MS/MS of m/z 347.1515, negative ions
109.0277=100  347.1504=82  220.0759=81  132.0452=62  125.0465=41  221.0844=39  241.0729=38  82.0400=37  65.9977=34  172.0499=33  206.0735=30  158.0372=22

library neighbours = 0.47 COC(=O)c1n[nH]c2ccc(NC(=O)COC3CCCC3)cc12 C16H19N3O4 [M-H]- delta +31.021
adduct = [M-H]-
candidate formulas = C20H20N4O2 (+0.4 ppm), C13H25F4N2O2P (-0.6 ppm), C12H24N6O4S (+2.3 ppm), C14H28ClF3N2S (-7.5 ppm), C20H25FO2S (+8.2 ppm); 60 CHNOPSFCl formulas within 10 ppm
formula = C20H20N4O2
fragments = 241.0729 C12H9N4O2-, 221.0844 C13H9N4-, 220.0759 C15H10NO-, 132.0452 C8H6NO-, 125.0465 C4H5N4O-, 82.0400 C3H4N3-
groups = amide, methoxy, benzene ring
smiles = COc1ccc2c(c1)CN(C(=O)c1n[nH]nc1C)C(c1ccccc1)C2
instrument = Bruker timsTOF Pro 2
collision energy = 40 eV
ccs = 203.5
